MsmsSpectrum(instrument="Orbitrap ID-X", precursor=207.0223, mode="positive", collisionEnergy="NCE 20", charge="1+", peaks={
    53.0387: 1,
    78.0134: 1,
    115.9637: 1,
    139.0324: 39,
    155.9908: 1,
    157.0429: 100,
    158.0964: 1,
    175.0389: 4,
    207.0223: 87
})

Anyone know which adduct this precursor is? [M+H-H2O]+
Calc. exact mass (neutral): 224.0256
Molecular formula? C9H8N2O3S
Tentative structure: Cc1sc2ncc(C(=O)O)c(=O)n2c1C
